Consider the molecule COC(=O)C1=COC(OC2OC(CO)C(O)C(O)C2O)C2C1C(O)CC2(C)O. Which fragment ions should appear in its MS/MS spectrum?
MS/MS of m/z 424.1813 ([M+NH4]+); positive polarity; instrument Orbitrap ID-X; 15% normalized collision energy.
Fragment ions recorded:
ms2 = [(371.1354, 88, "C17H23O9+"), (245.1030, 101, "C11H17O6+"), (239.1490, 690), (227.0917, 724, "C11H15O5+"), (209.0809, 999, "C11H13O4+"), (191.0701, 937, "C11H11O3+")]
